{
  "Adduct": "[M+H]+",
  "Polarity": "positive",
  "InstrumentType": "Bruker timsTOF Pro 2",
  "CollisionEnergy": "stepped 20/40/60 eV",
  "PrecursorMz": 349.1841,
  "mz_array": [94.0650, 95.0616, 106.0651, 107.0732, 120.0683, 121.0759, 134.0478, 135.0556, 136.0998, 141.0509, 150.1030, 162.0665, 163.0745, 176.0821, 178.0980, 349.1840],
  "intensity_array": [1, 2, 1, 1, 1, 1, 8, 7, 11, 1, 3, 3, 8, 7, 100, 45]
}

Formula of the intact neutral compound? C18H22F2N4O
Output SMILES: CC(c1cc(F)ccc1F)N(C)C(=O)NCc1ccnc(N(C)C)c1
